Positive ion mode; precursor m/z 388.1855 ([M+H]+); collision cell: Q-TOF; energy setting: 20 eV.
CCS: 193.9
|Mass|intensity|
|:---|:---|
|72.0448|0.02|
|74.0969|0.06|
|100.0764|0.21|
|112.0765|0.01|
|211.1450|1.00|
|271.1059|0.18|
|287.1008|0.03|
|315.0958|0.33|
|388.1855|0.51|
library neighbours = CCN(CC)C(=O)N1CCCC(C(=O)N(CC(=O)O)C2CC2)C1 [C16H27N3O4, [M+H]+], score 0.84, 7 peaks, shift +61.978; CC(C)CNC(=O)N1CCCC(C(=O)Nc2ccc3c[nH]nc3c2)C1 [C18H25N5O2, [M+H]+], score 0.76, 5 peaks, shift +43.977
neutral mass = 387.1770
formula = C18H24F3N3O3
neutral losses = C4H11N (diethylamine) to 315.0958
groups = amide, urea, benzene ring, piperidine, trifluoromethyl
smiles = CCN(CC)C(=O)N1CCCC(C(=O)Nc2ccc(OC(F)(F)F)cc2)C1
name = N1,N1-diethyl-N3-[4-(trifluoromethoxy)phenyl]piperidine-1,3-dicarboxamide
